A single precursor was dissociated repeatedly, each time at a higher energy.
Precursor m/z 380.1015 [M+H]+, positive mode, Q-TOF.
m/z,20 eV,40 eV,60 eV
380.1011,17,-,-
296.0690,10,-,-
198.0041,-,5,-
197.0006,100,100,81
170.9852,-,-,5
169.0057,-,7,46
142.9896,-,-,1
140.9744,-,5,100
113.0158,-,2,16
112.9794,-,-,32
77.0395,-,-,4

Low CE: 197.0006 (C9H6ClO3+) most intense. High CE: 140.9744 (C6H2ClO2+) most intense.
Write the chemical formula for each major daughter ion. 197.0006 C9H6ClO3+; 169.0057 C8H6ClO2+; 140.9744 C6H2ClO2+; 113.0158 C6H6Cl+; 112.9794 C5H2ClO+. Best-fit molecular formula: C17H18ClN3O5. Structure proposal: COC1CC(c2nnc(C)o2)N(C(=O)c2cc(Cl)c3c(c2)OCCO3)C1.
